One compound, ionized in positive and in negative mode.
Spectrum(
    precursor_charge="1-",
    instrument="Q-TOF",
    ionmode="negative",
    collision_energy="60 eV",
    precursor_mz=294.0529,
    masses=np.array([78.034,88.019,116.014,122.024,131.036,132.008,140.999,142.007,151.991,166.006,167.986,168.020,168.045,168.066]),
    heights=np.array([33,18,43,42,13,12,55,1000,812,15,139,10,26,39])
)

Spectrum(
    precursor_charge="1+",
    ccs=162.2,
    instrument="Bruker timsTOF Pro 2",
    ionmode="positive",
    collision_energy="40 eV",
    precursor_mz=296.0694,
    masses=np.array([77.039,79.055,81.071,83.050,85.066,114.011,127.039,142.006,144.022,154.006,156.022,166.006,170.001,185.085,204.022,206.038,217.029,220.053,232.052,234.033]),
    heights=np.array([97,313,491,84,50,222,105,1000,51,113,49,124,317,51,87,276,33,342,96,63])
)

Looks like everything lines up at 313.0707 from 294.0529 as [M-H-H2O]-, 313.0727 from 296.0694 as [M+H-H2O]+ neutral.
FORMULA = C14H16ClNO5
FRAGMENTS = from the [M+H-H2O]+ precursor, 220.053 C12H11ClNO+; 170.001 C7H5ClNO2+; 142.006 C6H5ClNO+; 81.071 C6H9+; 79.055 C6H7+
SMILES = C1COCCC1(CC(=O)O)C(=O)Nc1cccc(Cl)c1O
